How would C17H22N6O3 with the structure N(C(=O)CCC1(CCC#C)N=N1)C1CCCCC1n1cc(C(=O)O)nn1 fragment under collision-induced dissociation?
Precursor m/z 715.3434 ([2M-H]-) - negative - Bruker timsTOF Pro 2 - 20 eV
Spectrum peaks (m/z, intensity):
strong (>30%): 357.168 715.342
weak (<5%): 93.072
